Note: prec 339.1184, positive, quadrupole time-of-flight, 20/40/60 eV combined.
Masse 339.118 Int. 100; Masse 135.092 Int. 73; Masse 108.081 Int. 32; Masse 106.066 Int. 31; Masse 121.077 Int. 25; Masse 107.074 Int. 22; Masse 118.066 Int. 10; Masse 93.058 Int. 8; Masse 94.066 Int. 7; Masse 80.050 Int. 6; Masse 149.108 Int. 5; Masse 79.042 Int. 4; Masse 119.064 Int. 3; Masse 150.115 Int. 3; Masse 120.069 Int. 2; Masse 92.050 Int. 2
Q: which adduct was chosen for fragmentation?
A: [M+H]+
Q: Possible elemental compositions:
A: C13H20F2N2O4S (-0.2 ppm), C16H19FN2O3S (+3.2 ppm), C16H16F2N2O4 (+9.8 ppm); 80 CHNOPSFCl formulas within 10 ppm
Q: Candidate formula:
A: C16H19FN2O3S
Q: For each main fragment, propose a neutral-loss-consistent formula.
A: 107.074 C7H9N+, 94.066 C6H8N+, 80.050 C5H6N+, 79.042 C5H5N+
Q: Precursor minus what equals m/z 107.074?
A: C9H11FNO3S
Q: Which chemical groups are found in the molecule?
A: methoxy; sulfonamide; benzene ring; pyridine; aryl fluoride
Q: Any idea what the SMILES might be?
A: CCN(C(C)c1cccnc1)S(=O)(=O)c1ccc(F)c(OC)c1
